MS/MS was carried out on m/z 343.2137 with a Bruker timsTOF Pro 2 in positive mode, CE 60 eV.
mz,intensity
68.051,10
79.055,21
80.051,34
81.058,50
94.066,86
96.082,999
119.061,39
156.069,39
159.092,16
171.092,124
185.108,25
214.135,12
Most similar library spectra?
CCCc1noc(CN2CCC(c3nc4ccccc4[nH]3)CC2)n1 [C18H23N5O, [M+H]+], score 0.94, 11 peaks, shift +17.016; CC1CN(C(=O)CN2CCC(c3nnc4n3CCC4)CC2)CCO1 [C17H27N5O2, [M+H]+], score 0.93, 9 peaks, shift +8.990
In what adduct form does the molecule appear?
[M+H]+
Proposed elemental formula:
C19H26N4O2
Can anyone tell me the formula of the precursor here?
C19H27N4O2+
Major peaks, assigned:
171.092 C11H11N2+, 119.061 C7H7N2+, 96.082 C6H10N+, 94.066 C6H8N+, 81.058 C5H7N+
2D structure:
O=C(CCN1CCC(c2nc3ccccc3[nH]2)CC1)N1CCOCC1
